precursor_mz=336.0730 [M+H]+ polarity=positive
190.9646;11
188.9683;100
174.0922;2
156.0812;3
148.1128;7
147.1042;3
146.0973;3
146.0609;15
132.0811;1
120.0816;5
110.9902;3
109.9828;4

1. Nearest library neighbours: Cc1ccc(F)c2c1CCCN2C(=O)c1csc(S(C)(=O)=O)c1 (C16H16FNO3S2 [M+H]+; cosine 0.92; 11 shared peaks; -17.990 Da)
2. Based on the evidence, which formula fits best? C16H17NO3S2
3. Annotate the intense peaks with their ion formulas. 188.9683 C6H5O3S2+; 148.1128 C10H14N+; 146.0609 C9H8NO+; 120.0816 C8H10N+; 109.9828 C5H2OS+
4. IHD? 9
5. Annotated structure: Cc1ccc2c(c1)N(C(=O)c1csc(S(C)(=O)=O)c1)CCC2
6. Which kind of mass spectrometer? Bruker timsTOF Pro 2
7. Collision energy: 40 eV
8. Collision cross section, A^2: 173.4
